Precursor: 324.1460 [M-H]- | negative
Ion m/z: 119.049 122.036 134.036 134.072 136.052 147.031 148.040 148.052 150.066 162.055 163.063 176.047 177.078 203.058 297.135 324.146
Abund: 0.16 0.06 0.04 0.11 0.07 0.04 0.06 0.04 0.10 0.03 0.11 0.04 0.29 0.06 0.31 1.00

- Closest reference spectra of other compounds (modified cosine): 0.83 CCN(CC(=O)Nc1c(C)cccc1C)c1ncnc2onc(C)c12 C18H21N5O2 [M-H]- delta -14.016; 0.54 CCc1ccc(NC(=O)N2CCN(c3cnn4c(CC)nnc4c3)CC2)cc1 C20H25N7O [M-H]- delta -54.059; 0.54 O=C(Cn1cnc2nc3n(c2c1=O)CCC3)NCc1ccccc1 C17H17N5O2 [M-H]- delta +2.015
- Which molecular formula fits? C17H19N5O2
- Determine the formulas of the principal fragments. 177.078 C8H9N4O-; 163.063 C7H7N4O-; 119.049 C8H7O-
- Connectivity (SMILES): Cc1cccc(NC(=O)CN(C)c2ncnc3onc(C)c23)c1C
- What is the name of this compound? N-(2,3-dimethylphenyl)-2-[methyl({3-methyl-[1,2]oxazolo[5,4-d]pyrimidin-4-yl})amino]acetamide
- Instrument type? Bruker timsTOF Pro 2
- Energy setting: stepped 20/40/60 eV
- Collision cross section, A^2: 190.6
